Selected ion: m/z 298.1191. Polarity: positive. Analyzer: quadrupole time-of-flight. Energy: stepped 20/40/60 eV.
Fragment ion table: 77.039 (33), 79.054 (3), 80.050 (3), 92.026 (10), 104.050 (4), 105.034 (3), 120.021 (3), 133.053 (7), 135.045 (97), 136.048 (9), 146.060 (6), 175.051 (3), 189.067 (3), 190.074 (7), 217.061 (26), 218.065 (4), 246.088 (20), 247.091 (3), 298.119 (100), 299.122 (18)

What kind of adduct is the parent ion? [M+H]+
What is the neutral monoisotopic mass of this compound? 297.1113
Which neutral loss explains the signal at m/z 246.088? C4H4
Notable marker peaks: 77.039 = phenyl
State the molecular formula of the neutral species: C16H15N3O3
2D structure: C#CC1CN(C(=O)Cc2nnc(-c3ccccc3OC)o2)C1
